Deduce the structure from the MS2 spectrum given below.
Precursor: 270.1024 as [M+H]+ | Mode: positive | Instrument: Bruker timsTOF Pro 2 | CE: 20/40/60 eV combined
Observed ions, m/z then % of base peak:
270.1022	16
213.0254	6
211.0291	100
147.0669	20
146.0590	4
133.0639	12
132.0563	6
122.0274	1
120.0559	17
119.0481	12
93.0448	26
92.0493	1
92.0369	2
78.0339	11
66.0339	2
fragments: 211.0291 C7H7N4O2S+; 147.0669 C7H7N4+; 132.0563 C7H6N3+; 120.0559 C6H6N3+
formula: C10H15N5O2S
rdbe: 6
smiles: CCN(C)S(=O)(=O)NCc1nnc2ccccn12
